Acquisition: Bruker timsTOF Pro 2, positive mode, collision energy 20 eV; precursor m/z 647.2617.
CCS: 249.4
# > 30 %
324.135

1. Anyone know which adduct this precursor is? [2M+H]+
2. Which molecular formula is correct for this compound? C18H17N3O3
3. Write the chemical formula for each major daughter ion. 324.135 C18H18N3O3+
